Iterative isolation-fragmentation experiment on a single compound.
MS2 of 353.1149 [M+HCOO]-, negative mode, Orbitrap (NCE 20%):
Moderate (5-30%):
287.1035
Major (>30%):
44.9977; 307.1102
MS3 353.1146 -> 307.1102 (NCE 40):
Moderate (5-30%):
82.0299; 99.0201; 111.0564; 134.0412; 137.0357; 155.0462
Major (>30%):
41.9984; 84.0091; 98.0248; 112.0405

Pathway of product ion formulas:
C16H18FN2O6- -(CH2O2)-> C15H16FN2O4-
1. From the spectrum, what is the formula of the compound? C15H17FN2O4
2. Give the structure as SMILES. COC(CNC(=O)CN1C(=O)CCC1=O)c1cccc(F)c1
